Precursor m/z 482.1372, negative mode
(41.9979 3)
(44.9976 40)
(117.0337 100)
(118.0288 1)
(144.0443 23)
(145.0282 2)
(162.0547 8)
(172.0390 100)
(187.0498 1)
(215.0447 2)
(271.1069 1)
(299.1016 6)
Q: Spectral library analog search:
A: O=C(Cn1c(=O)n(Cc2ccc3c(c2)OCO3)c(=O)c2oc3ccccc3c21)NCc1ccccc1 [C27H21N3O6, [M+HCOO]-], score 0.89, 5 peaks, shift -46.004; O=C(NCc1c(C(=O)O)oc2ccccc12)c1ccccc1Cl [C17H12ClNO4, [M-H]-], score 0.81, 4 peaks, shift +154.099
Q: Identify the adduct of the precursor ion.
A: [M+HCOO]-
Q: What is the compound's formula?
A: C23H20FN3O5
Q: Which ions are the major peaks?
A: 41.9979 CNO-
Q: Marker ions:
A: 41.9979 = cyanate
Q: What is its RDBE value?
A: 15
Q: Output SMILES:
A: O=C(Cn1c(=O)n(-c2ccc(F)cc2)c(=O)c2oc3ccccc3c21)NCC1CCCO1
Q: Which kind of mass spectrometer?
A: Orbitrap ID-X
Q: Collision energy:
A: 60% (normalized)
